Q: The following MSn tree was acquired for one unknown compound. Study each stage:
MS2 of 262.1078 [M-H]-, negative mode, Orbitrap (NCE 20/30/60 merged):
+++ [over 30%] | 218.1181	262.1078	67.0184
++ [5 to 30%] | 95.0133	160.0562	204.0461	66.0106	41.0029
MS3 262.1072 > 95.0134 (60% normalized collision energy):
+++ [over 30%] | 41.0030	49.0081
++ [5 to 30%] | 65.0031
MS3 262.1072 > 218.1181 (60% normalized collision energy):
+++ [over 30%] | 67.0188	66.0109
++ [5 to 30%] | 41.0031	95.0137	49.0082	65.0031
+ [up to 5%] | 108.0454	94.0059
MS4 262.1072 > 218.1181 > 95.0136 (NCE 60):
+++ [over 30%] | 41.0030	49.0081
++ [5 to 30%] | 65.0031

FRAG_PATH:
C14H16NO4- -(C9H13NO2)-> C5H3O2-
C14H16NO4- -(CO2)-> C13H16NO2- -(C8H13N)-> C5H3O2-
{"formula": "C14H17NO4", "smiles": "C1(C(=O)O)CC2CCCCC2N1C(=O)c1ccco1"}
